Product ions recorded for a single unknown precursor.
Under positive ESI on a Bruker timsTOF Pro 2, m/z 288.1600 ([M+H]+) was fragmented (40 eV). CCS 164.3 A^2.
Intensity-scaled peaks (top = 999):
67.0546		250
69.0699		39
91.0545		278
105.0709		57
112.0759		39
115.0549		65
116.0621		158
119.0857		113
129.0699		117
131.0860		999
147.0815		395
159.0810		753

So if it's [M+H]+, the molecule itself is 288.1600 - 1.0073 = 287.1527 Da.
Within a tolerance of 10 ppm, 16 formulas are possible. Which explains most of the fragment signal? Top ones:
C8H23FN5O3P +1.6 ppm, 78%
C17H21NO3 +2.0 ppm, 100%
C7H19F2N7O3 +3.4 ppm, 76%
C15H18FN5 -6.6 ppm, 88%
C10H18FN7O2 +7.4 ppm, 94%
The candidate C17H21NO3 wins on explained fragment intensity; error +2.0 ppm, RDBE 8.
Observed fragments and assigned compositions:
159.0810 C11H11O+, loss of C6H11NO2
147.0815 C10H11O+, loss of C7H11NO2
131.0860 C10H11+, loss of C7H11NO3
91.0545 C7H7+, loss of C10H15NO3; benzyl/tropylium
67.0546 C5H7+, loss of C12H15NO3
Explained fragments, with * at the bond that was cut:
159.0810 *CC(Cc1cccc(C)c1)C(*)=O
147.0815 *C(=O)C(*)Cc1cccc(C)c1
131.0860 *CC(*)Cc1cccc(C)c1
91.0545 *c1cccc(C)c1
The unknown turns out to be 3-[(cyclopent-3-en-1-yl)formamido]-2-[(3-methylphenyl)methyl]propanoic acid; its formula is C17H21NO3 and its SMILES is Cc1cccc(CC(CNC(=O)C2CC=CC2)C(=O)O)c1.
